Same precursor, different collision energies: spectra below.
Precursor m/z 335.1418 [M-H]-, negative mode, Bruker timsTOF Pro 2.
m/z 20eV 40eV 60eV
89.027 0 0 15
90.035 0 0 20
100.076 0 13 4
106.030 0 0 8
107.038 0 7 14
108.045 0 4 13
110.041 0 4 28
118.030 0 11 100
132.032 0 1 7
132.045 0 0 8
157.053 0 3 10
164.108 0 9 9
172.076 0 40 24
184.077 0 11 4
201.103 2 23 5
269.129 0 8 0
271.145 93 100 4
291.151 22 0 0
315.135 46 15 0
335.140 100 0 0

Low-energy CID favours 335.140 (C17H20FN2O4-), whereas high-energy CID favours 118.030 (C7H4NO-).
1. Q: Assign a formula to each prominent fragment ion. 315.135 C17H19N2O4-, 291.151 C16H20FN2O2-, 271.145 C16H19N2O2-, 201.103 C12H13N2O-, 184.077 C12H10NO-, 172.076 C11H10NO-, 118.030 C7H4NO-, 110.041 C6H5FN-
2. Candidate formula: C17H21FN2O4
3. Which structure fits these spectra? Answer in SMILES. Fc1cc(C(=O)O)ccc1NC(=O)C1CCN(C(=O)C(C)C)CC1
